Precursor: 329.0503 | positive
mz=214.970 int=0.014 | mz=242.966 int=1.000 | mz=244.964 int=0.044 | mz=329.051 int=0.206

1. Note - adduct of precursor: [M+H]+
2. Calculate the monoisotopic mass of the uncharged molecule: 328.0423
3. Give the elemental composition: C13H17BrN2O3
4. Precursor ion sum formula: C13H18BrN2O3+
5. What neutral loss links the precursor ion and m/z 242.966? C4H10N2
6. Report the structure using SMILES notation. COc1cc(C(=O)N2CCNCC2)cc(OC)c1Br
7. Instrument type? Bruker timsTOF Pro 2
8. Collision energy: 20 eV
9. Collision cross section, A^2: 169.1
